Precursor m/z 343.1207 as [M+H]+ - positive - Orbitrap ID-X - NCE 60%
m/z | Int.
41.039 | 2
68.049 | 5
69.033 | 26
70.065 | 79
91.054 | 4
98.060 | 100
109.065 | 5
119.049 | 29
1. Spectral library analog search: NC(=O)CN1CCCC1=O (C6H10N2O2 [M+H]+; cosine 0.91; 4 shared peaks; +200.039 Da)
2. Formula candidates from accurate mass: C11H20ClF5N2O2 (+0.2 ppm), C19H19ClN2O2 (-0.2 ppm), C14H19ClF4N2O (+3.6 ppm), C13H19F4N2O2P (+4.1 ppm), C12H16ClFN8O (+4.3 ppm); 36 CHNOPSFCl formulas within 5 ppm
3. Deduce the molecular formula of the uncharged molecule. C19H19ClN2O2
4. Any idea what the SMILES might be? Cc1cccc(C(=O)N(CN2CCCC2=O)c2cccc(Cl)c2)c1
